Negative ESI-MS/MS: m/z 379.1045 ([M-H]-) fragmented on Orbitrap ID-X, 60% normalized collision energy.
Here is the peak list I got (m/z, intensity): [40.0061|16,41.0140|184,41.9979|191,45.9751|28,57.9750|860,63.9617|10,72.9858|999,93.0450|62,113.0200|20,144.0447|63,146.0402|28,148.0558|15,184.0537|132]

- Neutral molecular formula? C17H18F2N4O2S
- Proposed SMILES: O=C(Nc1nnc(C2CCOCC2)s1)NC1CC1c1c(F)cccc1F
